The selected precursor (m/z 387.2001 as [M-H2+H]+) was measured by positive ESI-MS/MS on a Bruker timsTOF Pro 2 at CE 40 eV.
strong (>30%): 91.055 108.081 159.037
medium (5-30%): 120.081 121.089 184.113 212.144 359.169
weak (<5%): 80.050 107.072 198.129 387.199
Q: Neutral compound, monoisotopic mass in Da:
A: 388.2075
Q: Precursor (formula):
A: C21H25F2N4O+
Q: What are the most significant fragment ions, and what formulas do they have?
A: 359.169 C19H21F2N4O+; 212.144 C15H18N+; 159.037 C6H5F2N2O+; 120.081 C8H10N+; 108.081 C7H10N+; 91.055 C7H7+
Q: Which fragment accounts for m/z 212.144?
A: C15H18N+
Q: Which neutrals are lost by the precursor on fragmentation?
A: C2H4 (ethylene) to 359.169
Q: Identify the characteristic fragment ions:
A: 91.055 = benzyl/tropylium
Q: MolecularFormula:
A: C21H26F2N4O
Q: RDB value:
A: 10
Q: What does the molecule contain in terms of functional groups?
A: amide; tertiary amine; benzene ring; pyrrolidine; pyrazole
Q: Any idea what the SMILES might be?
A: Cn1cc(C(=O)NCC2CN(Cc3ccccc3)CC23CCC3)c(C(F)F)n1
